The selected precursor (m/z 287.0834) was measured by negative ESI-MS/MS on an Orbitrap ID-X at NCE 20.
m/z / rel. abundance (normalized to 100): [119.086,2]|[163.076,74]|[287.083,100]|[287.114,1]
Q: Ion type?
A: [M-H]-
Q: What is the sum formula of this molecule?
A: C16H17O3P
Q: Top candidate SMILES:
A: Cc1cc(C)c(C(=O)P(=O)(O)c2ccccc2)c(C)c1
